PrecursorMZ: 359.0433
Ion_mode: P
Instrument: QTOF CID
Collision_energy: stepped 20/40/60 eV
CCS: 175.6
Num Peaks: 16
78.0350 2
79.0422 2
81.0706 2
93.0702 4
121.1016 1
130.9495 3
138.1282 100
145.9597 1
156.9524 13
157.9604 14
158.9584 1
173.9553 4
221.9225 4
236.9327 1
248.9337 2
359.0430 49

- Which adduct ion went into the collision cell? [M+H]+
- Which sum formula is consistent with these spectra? C14H19BrN2O2S
- What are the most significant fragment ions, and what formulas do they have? 157.9604 C5H5BrN+; 156.9524 C5H4BrN+; 138.1282 C9H16N+
- Structural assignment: CC1(C)CN(S(=O)(=O)c2cncc(Br)c2)C2CCCC21
- Give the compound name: 3-bromo-5-({3,3-dimethyl-octahydrocyclopenta[b]pyrrol-1-yl}sulfonyl)pyridine
